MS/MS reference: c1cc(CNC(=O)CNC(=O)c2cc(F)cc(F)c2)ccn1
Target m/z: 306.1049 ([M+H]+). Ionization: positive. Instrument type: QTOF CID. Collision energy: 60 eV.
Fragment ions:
79.0421 9 C5H5N+
80.0500 23 C5H6N+
92.0499 12 C6H6N+
93.0578 19 C6H7N+
104.0504 2
106.0659 13
107.0611 41
108.0687 24 C6H8N2+
113.0202 100 C6H3F2+
119.0611 7
131.0312 2
141.0175 72
Ion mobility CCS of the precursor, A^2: 175.0
